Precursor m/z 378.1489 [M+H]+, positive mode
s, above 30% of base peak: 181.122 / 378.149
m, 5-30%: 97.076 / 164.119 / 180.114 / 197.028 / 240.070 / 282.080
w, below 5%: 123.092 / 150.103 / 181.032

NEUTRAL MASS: 377.1409
CANDIDATE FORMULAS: C18H23N3O4S (+1.8 ppm), C20H25Cl2N3 (-2.5 ppm), C23H20FNO3 (-2.9 ppm), C18H26ClF2NOS (+6.5 ppm), C15H25Cl2N5O2 (+8.2 ppm); 99 CHNOPSFCl formulas within 10 ppm
FORMULA: C18H23N3O4S
GROUPS: sulfonamide; benzene ring; morpholine; pyrazole
SMILES: CCn1cc(C2CN(S(=O)(=O)c3ccc4c(c3)CC(C)O4)CCO2)cn1
INSTRUMENT: Bruker timsTOF Pro 2
COLLISION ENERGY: 20 eV
CCS: 192.6
